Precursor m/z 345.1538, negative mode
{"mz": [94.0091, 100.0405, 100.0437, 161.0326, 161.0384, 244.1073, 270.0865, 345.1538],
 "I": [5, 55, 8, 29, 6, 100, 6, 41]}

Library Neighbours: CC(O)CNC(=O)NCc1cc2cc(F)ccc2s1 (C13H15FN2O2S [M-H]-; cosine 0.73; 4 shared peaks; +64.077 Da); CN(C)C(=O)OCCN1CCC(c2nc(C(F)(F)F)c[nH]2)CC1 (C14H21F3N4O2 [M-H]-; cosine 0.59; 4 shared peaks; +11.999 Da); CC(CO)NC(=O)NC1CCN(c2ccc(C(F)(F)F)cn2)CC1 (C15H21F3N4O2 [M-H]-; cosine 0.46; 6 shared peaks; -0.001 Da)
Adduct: [M-H]-
Formula: C15H21F3N4O2
Precursor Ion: C15H20F3N4O2-
Smiles: CC(O)CNC(=O)NC1CCN(c2ccc(C(F)(F)F)cn2)CC1
Instrument: Bruker timsTOF Pro 2
Collision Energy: 20/40/60 eV combined
Ccs: 182.6
